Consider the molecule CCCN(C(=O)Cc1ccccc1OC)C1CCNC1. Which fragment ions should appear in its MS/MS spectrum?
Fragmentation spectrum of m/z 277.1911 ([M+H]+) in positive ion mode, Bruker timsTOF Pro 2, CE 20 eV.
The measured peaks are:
101.108 7 C5H13N2+
121.066 16 C8H9O+
129.139 95 C7H17N2+
249.160 3 C14H21N2O2+
277.192 100 C16H25N2O2+
